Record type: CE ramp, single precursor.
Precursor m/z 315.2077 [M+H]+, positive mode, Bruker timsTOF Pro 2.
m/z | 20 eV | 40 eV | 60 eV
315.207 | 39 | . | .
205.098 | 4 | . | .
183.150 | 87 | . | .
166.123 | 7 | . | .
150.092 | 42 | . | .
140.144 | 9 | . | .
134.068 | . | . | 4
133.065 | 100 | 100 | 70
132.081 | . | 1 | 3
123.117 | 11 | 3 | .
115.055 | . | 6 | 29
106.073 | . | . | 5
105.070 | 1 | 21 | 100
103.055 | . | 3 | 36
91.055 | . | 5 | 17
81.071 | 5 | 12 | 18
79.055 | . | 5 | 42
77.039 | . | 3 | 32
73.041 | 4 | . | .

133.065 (C9H9O+) rules the low-energy spectrum, and 105.070 (C8H9+) rules the high-energy one.
Fragments	183.150 C10H19N2O+, 150.092 C9H12NO+, 133.065 C9H9O+, 123.117 C9H15+, 115.055 C9H7+, 105.070 C8H9+, 103.055 C8H7+, 91.055 C7H7+
Formula	C19H26N2O2
Smiles	O=C(NCCC1=CCCCCC1)NC1c2ccccc2CC1O
Name	1-[2-(cyclohept-1-en-1-yl)ethyl]-3-[(1R,2S)-2-hydroxy-2,3-dihydro-1H-inden-1-yl]urea
